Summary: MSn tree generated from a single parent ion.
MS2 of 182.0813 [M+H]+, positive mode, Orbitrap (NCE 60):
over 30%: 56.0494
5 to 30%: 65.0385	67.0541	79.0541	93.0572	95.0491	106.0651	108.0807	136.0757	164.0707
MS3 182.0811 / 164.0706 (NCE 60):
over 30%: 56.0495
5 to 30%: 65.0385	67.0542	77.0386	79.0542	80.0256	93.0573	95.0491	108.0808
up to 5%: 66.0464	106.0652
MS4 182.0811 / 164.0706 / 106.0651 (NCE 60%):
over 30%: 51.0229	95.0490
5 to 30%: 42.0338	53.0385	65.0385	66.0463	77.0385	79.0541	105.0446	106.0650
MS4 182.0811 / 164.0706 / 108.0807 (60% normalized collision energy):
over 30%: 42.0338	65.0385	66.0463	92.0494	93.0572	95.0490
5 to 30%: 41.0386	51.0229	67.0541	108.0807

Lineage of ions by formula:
C9H12NO3+, minus H2O gives C9H10NO2+, minus C2H2O2 gives C7H8N+
C9H12NO3+, minus H2O gives C9H10NO2+, minus C2O2 gives C7H10N+
Best-fit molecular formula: C9H11NO3. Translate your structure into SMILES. Cc1cc(C)n(C)c(=O)c1C(=O)O.
